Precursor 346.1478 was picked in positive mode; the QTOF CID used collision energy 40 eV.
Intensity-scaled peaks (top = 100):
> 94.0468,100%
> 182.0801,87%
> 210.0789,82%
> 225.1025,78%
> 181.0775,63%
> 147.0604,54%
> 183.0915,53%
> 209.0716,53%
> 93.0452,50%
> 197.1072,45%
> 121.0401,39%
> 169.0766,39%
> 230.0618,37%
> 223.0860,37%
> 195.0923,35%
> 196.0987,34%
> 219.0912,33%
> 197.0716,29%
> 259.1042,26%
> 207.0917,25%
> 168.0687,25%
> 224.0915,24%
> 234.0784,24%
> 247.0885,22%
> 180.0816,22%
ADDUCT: [M+H]+
NEUTRAL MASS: 345.1401
PRECURSOR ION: C17H18F2N5O+
FRAGMENTS: 234.0784 C10H9FN5O+; 196.0987 C8H11FN5+; 182.0801 C10H10F2N+; 147.0604 C10H8F+; 94.0468 C3H6F2N+
FORMULA: C17H17F2N5O
RDBE: 11
GROUPS: amide; benzene ring; pyridine
SMILES: CN(C(=O)c1ccn2nnnc2c1)C(CCc1ccccc1)C(F)F
